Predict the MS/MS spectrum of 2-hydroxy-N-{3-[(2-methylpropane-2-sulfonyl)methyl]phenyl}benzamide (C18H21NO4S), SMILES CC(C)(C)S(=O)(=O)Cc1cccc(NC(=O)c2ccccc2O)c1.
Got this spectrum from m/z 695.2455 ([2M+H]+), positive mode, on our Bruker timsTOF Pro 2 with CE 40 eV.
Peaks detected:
**major (> 30 %)** 121.0281 [C7H5O2+] 292.0649 [C14H14NO4S+] 348.1260 [C18H22NO4S+]
**moderate (5–30 %)** 106.0648 [C7H8N+] 226.0876 [C14H12NO2+] 274.0532 [C14H12NO3S+]
**minor (≤ 5 %)** 108.0801 [C7H10N+] 154.0303 228.0943
